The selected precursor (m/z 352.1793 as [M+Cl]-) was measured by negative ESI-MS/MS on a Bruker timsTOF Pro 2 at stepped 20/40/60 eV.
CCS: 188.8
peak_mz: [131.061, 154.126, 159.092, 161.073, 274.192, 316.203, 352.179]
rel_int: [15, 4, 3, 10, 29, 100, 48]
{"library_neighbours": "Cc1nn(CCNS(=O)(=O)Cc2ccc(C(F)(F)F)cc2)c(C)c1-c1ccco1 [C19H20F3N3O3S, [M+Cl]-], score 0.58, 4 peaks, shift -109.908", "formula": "C18H27N3O2", "fragments": "316.203 C18H26N3O2-, 274.192 C16H24N3O-, 131.061 C8H7N2-", "neutral_losses": "ClH (hydrogen chloride) to 316.203", "smiles": "CC(=O)Nc1ccc(C)cc1NCC(=O)NC1CCC(C)CC1", "name": "2-[(2-acetamido-5-methylphenyl)amino]-N-(4-methylcyclohexyl)acetamide"}
